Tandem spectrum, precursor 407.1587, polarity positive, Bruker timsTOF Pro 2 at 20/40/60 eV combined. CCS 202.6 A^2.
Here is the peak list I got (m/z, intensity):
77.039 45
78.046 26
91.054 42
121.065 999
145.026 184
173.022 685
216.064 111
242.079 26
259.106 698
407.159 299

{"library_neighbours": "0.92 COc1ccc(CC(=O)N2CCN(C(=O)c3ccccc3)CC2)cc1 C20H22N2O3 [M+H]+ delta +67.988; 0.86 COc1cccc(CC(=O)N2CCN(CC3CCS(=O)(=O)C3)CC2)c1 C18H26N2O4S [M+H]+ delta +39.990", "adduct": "[M+H]+", "candidate_formulas": "C13H28FN2O9P (-0.5 ppm), C21H21F3N2O3 (+2.5 ppm), C25H24FO2P (+4.0 ppm), C29H23Cl (+6.4 ppm); 158 CHNOPSFCl formulas within 10 ppm", "formula": "C21H21F3N2O3", "diagnostic_ions": "121.065 = methoxybenzyl, 91.054 = benzyl/tropylium, 77.039 = phenyl", "smiles": "COc1ccc(CC(=O)N2CCN(C(=O)c3ccc(C(F)(F)F)cc3)CC2)cc1"}
